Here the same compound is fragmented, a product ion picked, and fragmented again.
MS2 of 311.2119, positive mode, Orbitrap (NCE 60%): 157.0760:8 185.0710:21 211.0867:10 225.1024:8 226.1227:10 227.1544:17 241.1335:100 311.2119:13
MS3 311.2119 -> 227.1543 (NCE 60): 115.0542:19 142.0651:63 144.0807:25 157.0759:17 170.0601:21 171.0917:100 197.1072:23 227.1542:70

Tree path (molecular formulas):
C20H27N2O+ -(C5H8O)-> C15H19N2+
{"adduct": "[M+H]+", "formula": "C20H26N2O", "class": "Quinolines and derivatives / Benzoquinolines", "smiles": "CCCCCNc1c2c(nc3ccccc13)CC(C)(C)CC2=O"}
